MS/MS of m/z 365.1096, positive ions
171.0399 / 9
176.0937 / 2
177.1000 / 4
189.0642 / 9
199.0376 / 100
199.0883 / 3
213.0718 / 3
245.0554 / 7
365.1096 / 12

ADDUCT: [M+Na]+
FORMULA: C18H18N2O5
GROUPS: carboxylic acid; amide; benzene ring
NAME: 2-(2,3-dihydro-1-benzofuran-5-yl)-2-[(4,5,6,7-tetrahydro-1,2-benzoxazol-3-yl)formamido]acetic acid
SMILES: O=C(NC(C(=O)O)c1ccc2c(c1)CCO2)c1noc2c1CCCC2
INSTRUMENT: Bruker timsTOF Pro 2
COLLISION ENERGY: 20/40 eV combined
CCS: 196.7
